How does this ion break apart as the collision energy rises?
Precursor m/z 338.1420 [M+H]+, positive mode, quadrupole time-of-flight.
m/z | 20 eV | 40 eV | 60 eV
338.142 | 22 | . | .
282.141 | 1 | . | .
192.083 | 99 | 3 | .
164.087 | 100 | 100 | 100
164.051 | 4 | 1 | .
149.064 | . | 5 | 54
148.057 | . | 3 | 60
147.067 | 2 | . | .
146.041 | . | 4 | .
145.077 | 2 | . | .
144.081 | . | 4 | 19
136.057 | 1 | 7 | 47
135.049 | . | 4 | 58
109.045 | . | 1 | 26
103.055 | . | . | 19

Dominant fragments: 192.083 C11H11FNO+, 164.087 C10H11FN+, 149.064 C9H8FN+, 148.057 C9H7FN+, 144.081 C10H10N+, 136.057 C8H7FN+, 135.049 C8H6FN+, 109.045 C7H6F+
Deduce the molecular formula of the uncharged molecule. C18H16FN5O
Which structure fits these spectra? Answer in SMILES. CC(C(=O)N1CCc2ccc(F)cc21)n1nnc(-c2ccccc2)n1
